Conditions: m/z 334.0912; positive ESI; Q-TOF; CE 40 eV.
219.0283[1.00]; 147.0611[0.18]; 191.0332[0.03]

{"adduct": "[M+H]+", "formula": "C17H16FNO3S", "fragments": "219.0283 C12H8FOS+", "rdbe": "10", "smiles": "Cc1cc(C(=O)N2CCC(C(=O)O)C2)sc1-c1ccc(F)cc1", "name": "1-[5-(4-fluorophenyl)-4-methylthiophene-2-carbonyl]pyrrolidine-3-carboxylic acid"}
